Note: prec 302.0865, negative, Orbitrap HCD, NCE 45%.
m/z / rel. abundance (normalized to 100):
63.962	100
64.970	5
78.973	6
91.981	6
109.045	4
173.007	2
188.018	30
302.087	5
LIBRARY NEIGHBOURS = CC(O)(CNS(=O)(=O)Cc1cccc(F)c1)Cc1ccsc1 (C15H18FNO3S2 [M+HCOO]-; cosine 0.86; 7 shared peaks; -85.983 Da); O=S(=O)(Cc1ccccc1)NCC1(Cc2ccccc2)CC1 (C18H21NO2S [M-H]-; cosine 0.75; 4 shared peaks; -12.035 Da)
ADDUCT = [M-H]-
FORMULA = C13H18FNO4S
FRAGMENTS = 188.018 C7H7FNO2S-, 78.973 HNO2S-, 63.962 O2S-
RDBE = 5
SMILES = O=S(=O)(Cc1cccc(F)c1)NCC1(O)CCOCC1
